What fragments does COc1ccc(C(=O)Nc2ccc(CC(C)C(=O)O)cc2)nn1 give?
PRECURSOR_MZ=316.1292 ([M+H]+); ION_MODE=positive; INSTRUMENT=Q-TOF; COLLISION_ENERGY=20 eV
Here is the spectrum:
mz	height (%)
106.0657	9.5
109.0401	3.2
137.0348	28.3
155.0455	5.4
242.0927	100.0
270.1242	26.7
280.1086	2.6
298.1191	55.5
316.1295	44.9
